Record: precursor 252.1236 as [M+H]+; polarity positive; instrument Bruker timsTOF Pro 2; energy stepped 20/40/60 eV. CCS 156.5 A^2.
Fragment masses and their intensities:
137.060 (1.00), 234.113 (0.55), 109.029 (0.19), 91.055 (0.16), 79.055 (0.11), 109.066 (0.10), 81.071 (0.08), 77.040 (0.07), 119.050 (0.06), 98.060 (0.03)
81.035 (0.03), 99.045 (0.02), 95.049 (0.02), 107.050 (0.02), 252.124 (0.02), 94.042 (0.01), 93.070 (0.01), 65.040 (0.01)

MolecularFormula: C13H17NO4
Which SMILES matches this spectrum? CC(C)c1ccoc1C(=O)NC1CC(C(=O)O)C1
